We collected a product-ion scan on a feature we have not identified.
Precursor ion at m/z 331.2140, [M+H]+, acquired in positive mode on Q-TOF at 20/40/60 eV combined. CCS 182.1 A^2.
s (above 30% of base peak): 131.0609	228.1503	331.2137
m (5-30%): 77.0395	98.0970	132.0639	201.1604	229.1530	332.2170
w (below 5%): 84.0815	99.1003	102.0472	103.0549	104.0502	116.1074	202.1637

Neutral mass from [M+H]+: 331.2140 - 1.0073 = 330.2067 Da.
The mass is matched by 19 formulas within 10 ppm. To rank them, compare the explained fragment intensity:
C18H26N4O2 +3.5 ppm, 93%
C23H26N2 -8.7 ppm, 61%
C13H24F2N8 -7.5 ppm, 53%
C11H23FN10O +8.1 ppm, 53%
A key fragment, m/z 228.1503, matches C14H18N3+ derived from C18H26N4O2 and has no counterpart in C23H26N2.
Most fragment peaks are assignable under C18H26N4O2, so it is kept (+3.5 ppm, RDBE 8).
Observed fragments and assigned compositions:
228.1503 C14H18N3+, loss of C4H9NO2
201.1604 C10H21N2O2+, loss of C8H6N2
131.0609 C8H7N2+, loss of C10H20N2O2
98.0970 C6H12N+, loss of C12H15N3O2
77.0395 C6H5+, loss of C12H22N4O2; phenyl
These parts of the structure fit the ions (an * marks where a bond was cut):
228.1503 *CC1CCCCN1Cc1ccc2cn[nH]c2c1
201.1604 *N1CCCCC1COC(=O)NC(C)C
131.0609 *Cc1ccc2cn[nH]c2c1
Structure: CC(C)NC(=O)OCC1CCCCN1Cc1ccc2cn[nH]c2c1 (C18H26N4O2).
